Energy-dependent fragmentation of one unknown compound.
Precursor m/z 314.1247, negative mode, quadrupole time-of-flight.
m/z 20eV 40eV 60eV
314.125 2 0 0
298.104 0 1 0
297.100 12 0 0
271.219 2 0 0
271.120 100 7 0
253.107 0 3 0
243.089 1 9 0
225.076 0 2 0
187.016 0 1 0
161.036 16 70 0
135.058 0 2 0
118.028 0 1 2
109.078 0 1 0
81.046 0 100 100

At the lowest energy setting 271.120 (C14H15N4O2-) is the base peak; at the highest, 81.046 (C4H5N2-) is.
{"adduct": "[M-H]-", "fragments": "297.100 C15H13N4O3-, 271.120 C14H15N4O2-, 161.036 C8H5N2O2-, 81.046 C4H5N2-", "formula": "C15H17N5O3", "smiles": "CCn1nc(C)cc1C(=O)Nc1cccc(C(=O)NC(N)=O)c1", "name": "N-{3-[(carbamoylamino)carbonyl]phenyl}-1-ethyl-3-methyl-1H-pyrazole-5-carboxamide"}
